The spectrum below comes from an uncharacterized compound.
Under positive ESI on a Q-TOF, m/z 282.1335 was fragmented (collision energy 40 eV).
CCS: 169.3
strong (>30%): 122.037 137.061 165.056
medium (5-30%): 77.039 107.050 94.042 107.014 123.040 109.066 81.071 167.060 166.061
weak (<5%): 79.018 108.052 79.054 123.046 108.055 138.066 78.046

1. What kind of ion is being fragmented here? [M+H]+
2. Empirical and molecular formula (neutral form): C14H19NO5
3. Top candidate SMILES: CCCOC(=O)CNC(=O)c1cc(OC)cc(OC)c1
